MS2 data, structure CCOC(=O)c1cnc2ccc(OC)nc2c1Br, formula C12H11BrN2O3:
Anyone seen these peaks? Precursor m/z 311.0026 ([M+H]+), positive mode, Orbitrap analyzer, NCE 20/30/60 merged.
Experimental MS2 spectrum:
[130.0525, 9%] | [131.0603, 13%] | [132.0681, 9%] | [159.0552, 8%] | [160.0630, 5%] | [175.0502, 14%] | [209.9787, 3%] | [236.9657, 4%] | [238.9813, 5%] | [254.9761, 13%] | [282.9709, 100%] | [311.0024, 58%]
